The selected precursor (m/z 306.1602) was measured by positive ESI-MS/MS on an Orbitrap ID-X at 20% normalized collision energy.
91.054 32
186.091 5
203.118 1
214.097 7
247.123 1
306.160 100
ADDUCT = [M+H]+
FORMULA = C19H19N3O
FRAGMENTS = 214.097 C12H12N3O+, 91.054 C7H7+
NEUTRAL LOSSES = C7H8 (toluene) to 214.097
GROUPS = tertiary amine, benzene ring, pyrimidine
SMILES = CN(Cc1ccccc1)Cc1cc(=O)nc(-c2ccccc2)[nH]1
